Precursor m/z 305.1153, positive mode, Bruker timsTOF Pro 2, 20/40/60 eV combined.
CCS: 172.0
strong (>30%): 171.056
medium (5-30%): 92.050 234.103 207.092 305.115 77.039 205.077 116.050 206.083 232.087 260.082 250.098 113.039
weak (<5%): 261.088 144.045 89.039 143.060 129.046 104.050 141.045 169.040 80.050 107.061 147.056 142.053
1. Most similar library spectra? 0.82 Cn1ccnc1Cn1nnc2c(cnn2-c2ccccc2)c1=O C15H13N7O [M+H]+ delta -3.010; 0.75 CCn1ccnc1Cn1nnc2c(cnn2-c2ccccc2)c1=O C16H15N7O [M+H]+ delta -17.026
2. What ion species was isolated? [M+H]+
3. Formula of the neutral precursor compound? C16H12N6O
4. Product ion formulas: 92.050 C6H6N+, 77.039 C6H5+
5. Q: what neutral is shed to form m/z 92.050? C10H7N5O
6. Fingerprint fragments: 77.039 = phenyl
7. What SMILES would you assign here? O=c1c2cnn(-c3ccccc3)c2nnn1Cc1ccccn1
